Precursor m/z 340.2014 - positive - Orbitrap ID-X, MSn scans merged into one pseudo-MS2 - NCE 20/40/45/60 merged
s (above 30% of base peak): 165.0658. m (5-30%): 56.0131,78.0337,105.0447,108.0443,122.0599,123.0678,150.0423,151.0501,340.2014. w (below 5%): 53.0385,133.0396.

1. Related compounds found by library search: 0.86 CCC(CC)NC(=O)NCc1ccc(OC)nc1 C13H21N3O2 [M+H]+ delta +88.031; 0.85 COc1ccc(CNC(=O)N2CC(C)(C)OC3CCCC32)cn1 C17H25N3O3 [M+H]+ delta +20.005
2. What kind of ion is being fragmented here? [M+H]+
3. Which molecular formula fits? C20H25N3O2
4. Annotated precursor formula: C20H26N3O2+
5. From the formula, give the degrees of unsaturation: 10
6. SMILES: c1cccc(C2CCC(NC(=O)NCc3ccc(OC)nc3)CC2)c1
